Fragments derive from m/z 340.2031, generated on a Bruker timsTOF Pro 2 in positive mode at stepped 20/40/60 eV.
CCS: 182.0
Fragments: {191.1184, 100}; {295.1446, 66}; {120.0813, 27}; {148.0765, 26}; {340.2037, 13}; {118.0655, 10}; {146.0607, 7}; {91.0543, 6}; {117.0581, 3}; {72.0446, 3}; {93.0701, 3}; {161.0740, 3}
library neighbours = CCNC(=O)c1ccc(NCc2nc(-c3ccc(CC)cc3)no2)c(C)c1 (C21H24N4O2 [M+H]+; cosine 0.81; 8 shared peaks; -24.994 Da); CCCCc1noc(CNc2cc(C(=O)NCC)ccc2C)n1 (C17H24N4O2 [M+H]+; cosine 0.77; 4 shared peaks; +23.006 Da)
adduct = [M+H]+
candidate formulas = C14H31Cl2N5 (+0.5 ppm), C13H25N9S (+1.4 ppm), C20H25N3O2 (+3.4 ppm), C12H29N5O4S (+5.3 ppm), C15H26ClN7 (+5.9 ppm); 28 CHNOPSFCl formulas within 10 ppm
formula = C20H25N3O2
fragments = 295.1446 C18H19N2O2+, 191.1184 C11H15N2O+, 148.0765 C9H10NO+, 146.0607 C9H8NO+, 120.0813 C8H10N+, 118.0655 C8H8N+, 117.0581 C8H7N+, 91.0543 C7H7+
name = 3-({[(2-ethylphenyl)carbamoyl]methyl}amino)-N,N,4-trimethylbenzamide
smiles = CCc1ccccc1NC(=O)CNc1cc(C(=O)N(C)C)ccc1C
